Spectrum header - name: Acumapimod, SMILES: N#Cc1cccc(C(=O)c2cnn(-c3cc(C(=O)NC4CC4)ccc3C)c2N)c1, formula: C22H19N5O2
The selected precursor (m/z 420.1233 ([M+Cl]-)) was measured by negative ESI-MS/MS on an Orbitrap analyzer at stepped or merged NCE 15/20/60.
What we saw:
**Tall** 384.1448
**Medium** 193.0515, 194.0356, 211.0622, 420.1219
**Short** 65.0141, 65.9981, 350.1042
